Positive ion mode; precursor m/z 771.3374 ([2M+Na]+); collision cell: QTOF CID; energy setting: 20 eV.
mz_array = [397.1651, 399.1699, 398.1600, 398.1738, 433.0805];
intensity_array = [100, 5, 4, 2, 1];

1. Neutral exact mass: 374.1743
2. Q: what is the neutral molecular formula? C22H22N4O2
